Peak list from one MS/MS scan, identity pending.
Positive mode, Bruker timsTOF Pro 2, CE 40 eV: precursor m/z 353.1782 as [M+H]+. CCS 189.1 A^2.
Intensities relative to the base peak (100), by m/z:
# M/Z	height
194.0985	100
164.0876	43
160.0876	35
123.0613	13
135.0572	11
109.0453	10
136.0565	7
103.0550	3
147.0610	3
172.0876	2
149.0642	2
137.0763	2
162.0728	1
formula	C20H21FN4O
smiles	Cn1c(CN2CCOC(c3ccc(F)cc3)C2)nnc1-c1ccccc1
